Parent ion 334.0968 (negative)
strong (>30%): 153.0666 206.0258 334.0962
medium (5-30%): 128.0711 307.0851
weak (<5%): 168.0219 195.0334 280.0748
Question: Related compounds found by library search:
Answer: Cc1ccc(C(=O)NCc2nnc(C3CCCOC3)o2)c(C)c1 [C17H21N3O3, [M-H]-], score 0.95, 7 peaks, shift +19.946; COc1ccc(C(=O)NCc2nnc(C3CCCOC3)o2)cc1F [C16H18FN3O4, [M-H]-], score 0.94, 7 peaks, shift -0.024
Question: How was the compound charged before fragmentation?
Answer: [M-H]-
Question: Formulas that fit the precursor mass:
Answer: C16H18ClN3O3 (+1.2 ppm), C22H13N3O (-5.3 ppm), C8H23Cl2N7OS (-6.3 ppm), C11H24ClF2N3S2 (-8.2 ppm), C14H17ClF3N3O (+8.5 ppm); 72 CHNOPSFCl formulas within 10 ppm
Question: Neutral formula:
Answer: C16H18ClN3O3
Question: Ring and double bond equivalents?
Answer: 9
Question: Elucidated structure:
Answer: Cc1cc(C(=O)NCc2nnc(C3CCCOC3)o2)ccc1Cl
Question: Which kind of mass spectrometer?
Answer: Bruker timsTOF Pro 2
Question: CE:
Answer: stepped 20/40/60 eV
Question: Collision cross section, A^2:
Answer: 187.5
